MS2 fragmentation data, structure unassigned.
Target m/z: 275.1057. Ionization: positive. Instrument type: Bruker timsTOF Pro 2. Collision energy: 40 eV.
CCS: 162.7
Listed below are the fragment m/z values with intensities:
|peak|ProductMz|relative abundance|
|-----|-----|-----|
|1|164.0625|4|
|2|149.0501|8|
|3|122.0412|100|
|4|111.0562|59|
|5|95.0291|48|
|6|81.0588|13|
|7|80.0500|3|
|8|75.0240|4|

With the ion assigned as [M+H]+, the free molecule has mass 275.1057 - 1.0073 = 274.0984.
Taking C12H11FN6O from the 35 candidates at 10 ppm (+2.1 ppm error, RDBE 10).
My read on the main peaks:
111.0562 C5H7N2O+, loss of C7H5FN4
95.0291 C6H4F+, loss of C6H8N6O
Assign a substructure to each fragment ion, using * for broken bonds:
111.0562 *Cc1noc(CC)n1
95.0291 *c1cccc(F)c1
Spectrum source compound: CCc1nc(Cn2nnc(-c3cccc(F)c3)n2)no1, C12H11FN6O.
